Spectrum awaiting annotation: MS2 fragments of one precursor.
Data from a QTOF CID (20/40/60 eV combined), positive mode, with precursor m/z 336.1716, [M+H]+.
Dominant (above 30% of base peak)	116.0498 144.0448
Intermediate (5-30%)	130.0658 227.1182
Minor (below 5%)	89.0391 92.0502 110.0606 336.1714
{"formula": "C20H21N3O2", "name": "4-{4-[(5-methylpyridin-2-yl)oxy]piperidine-1-carbonyl}-1H-indole", "smiles": "Cc1ccc(OC2CCN(C(=O)c3cccc4[nH]ccc34)CC2)nc1"}
